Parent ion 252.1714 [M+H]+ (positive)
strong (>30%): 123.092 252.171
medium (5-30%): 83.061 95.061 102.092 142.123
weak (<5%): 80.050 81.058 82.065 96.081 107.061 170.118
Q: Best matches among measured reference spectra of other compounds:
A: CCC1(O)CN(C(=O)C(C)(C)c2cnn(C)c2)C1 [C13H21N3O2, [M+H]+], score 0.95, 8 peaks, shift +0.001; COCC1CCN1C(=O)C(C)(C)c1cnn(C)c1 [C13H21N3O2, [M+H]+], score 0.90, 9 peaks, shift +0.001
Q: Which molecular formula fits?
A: C13H21N3O2
Q: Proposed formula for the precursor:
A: C13H22N3O2+
Q: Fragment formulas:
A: 142.123 C8H16NO+; 123.092 C7H11N2+; 102.092 C5H12NO+; 83.061 C4H7N2+
Q: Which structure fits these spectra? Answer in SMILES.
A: C(=O)(N1CC(C)(CO)C1)C(C)(C)c1cnn(C)c1
Q: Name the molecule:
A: 1-[3-(hydroxymethyl)-3-methylazetidin-1-yl]-2-methyl-2-(1-methyl-1H-pyrazol-4-yl)propan-1-one
Q: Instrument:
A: Bruker timsTOF Pro 2
Q: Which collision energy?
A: stepped 20/40/60 eV
Q: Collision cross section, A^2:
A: 157.3
